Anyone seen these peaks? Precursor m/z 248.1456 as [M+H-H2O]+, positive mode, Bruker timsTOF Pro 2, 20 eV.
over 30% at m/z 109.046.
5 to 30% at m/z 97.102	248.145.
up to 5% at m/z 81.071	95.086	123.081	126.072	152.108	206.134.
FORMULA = C15H20FNO2
NAME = N-[(4-fluorophenyl)methyl]-2-(1-hydroxycyclohexyl)acetamide
SMILES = O=C(CC1(O)CCCCC1)NCc1ccc(F)cc1
